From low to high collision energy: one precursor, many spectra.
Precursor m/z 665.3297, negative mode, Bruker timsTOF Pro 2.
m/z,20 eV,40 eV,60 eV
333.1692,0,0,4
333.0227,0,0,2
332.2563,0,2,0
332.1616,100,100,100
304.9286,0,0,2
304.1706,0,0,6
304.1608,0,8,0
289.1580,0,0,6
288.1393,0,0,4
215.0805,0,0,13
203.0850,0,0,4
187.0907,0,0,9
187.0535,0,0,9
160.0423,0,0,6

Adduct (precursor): [2M-H]-
Empirical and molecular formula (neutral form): C17H23N3O4
Annotated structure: CC1Oc2c(cccc2C(=O)N(C)CC(=O)NC(C)(C)C)NC1=O
